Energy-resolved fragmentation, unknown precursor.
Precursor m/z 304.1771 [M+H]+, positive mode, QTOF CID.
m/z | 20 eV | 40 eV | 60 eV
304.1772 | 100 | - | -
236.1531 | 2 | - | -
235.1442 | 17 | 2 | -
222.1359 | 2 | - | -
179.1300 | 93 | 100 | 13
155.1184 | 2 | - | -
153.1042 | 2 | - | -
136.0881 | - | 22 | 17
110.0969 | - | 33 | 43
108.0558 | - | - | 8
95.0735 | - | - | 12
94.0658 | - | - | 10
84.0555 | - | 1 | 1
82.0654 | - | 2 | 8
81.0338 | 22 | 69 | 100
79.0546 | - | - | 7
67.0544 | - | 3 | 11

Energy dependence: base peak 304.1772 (C15H22N5O2+) at low CE -> 81.0338 (C5H5O+) at high CE.
FRAGMENTS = 235.1442 C13H19N2O2+; 179.1300 C9H15N4+; 136.0881 C7H10N3+; 110.0969 C7H12N+; 95.0735 C6H9N+; 81.0338 C5H5O+; 67.0544 C5H7+
FORMULA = C15H21N5O2
SMILES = O=C(CN1CCCC(Cn2cncn2)C1)NCc1ccco1
